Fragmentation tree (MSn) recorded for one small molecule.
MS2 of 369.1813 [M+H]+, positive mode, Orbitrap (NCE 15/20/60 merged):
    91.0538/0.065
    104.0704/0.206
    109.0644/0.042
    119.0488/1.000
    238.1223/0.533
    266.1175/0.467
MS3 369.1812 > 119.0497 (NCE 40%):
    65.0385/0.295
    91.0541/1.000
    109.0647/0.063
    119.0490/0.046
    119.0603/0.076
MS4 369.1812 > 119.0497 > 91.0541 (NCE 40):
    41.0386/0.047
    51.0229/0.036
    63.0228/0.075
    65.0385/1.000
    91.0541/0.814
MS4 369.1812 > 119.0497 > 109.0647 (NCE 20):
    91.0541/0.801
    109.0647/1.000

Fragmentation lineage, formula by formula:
C21H25N2O4+ -(C13H18N2O3)-> C8H7O+ -(CO)-> C7H7+
Q: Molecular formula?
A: C21H24N2O4
Q: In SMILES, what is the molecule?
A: COC(=O)CCNC(=O)C(Cc1ccccc1)NC(=O)c1ccc(C)cc1
